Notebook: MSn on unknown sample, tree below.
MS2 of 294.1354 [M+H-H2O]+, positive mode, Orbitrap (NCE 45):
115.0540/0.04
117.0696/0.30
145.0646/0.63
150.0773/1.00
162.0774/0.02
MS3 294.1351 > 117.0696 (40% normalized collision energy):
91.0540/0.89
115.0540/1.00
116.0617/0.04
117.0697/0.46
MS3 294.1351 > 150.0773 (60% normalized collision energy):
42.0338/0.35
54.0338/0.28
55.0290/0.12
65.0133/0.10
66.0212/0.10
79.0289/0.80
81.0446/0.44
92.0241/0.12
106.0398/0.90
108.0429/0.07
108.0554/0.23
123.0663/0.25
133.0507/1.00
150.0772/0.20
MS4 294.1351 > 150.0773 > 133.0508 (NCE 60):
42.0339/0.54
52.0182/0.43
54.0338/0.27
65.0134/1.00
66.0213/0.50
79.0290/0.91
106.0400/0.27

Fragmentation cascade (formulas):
C16H16N5O+ -(C7H7N5O)-> C9H9+
C16H16N5O+ -(C10H8O)-> C6H8N5+ -(H3N)-> C6H5N4+
formula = C16H17N5O2
smiles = Cn1cnc2c(NCC3(O)CCOc4ccccc43)ncnc21
